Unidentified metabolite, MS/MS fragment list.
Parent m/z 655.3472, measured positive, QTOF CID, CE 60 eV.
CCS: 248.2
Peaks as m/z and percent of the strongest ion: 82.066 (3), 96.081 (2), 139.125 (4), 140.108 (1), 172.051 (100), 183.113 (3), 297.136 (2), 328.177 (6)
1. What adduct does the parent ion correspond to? [2M+H]+
2. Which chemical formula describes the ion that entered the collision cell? C34H43N10O4+
3. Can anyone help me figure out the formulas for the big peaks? 328.177 C17H22N5O2+, 172.051 C9H6N3O+, 139.125 C8H15N2+
4. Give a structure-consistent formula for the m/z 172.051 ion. C9H6N3O+
5. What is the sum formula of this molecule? C17H21N5O2
6. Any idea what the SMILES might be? CNC(=O)CC1CCN(C(=O)c2cnn(-c3cccnc3)c2)CC1
